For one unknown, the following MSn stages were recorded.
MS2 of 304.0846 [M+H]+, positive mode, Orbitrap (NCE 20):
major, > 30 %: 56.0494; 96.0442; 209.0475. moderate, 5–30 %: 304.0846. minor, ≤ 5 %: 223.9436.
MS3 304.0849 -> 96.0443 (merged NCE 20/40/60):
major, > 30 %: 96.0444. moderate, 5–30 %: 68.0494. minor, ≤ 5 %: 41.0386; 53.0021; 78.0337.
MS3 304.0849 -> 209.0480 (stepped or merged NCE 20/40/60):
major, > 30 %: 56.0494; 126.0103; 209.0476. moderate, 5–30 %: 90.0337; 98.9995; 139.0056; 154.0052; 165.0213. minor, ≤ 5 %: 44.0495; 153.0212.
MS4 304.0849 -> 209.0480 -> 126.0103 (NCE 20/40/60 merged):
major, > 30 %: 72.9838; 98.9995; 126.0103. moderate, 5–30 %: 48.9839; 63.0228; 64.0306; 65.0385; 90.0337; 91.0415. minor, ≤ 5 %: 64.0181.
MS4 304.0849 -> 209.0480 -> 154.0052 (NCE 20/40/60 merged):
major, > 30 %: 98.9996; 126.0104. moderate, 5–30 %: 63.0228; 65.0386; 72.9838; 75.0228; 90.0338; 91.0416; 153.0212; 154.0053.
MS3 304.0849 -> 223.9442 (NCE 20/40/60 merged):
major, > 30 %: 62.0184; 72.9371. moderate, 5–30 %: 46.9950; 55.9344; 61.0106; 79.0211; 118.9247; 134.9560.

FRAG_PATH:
C15H15ClN3O2+ -(C10H9ClN2O)-> C5H6NO+
C15H15ClN3O2+ -(C5H5NO)-> C10H10ClN2O+ -(C4H5NO)-> C6H5ClN+
C15H15ClN3O2+ -(C5H5NO)-> C10H10ClN2O+ -(C3H5N)-> C7H5ClNO+
Q: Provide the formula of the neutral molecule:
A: C15H14ClN3O2
Q: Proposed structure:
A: O=C(Nc1ccccc1Cl)N1CC(Oc2ccncc2)C1
